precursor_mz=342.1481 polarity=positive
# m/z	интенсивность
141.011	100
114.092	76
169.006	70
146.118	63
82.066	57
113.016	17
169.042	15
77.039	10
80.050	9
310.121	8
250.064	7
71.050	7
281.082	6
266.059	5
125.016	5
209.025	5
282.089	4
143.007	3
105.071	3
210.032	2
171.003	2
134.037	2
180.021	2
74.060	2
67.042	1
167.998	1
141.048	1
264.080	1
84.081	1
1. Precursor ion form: [M+H]+
2. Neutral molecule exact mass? 341.1394
3. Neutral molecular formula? C17H24ClNO4
4. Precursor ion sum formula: C17H25ClNO4+
5. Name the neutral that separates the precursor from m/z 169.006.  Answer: C9H19NO2
6. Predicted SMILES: CCOc1c(Cl)cccc1CC(=O)N1CC(OC)CC1COC
7. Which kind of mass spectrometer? Bruker timsTOF Pro 2
8. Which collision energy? 40 eV
9. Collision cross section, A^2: 174.9
